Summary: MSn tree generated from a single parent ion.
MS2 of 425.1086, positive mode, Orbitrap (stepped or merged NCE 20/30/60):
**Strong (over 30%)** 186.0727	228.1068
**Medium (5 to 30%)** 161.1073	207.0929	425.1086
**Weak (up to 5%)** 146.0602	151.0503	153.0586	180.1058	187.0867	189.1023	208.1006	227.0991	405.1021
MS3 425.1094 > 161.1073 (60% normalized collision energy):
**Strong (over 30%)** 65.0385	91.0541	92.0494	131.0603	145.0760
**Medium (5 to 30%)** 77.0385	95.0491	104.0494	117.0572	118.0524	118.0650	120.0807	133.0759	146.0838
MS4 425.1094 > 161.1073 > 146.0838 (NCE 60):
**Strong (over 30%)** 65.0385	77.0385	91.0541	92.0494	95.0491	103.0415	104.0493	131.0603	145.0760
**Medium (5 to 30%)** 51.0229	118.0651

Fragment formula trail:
C18H19F2N4O4S+ -(C8H6F2N2O4S)-> C10H13N2+ -(CH3)-> C9H10N2+
Q: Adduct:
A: [M+H]+
Q: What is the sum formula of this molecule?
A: C18H18F2N4O4S
Q: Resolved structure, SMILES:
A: O=c1[nH]c2ccc(S(=O)(=O)N3CCN(c4ccccc4OC(F)F)CC3)cc2[nH]1
